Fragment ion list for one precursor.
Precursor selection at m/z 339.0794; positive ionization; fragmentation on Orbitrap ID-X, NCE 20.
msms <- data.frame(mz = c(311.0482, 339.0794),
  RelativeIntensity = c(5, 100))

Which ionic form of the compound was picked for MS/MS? [M+H]+. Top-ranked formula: C18H14N2O3S. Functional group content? amide, benzene ring, thiazole. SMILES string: c1cccc2sc(-c3ccc(NC(=O)C4=COCCO4)cc3)nc12.
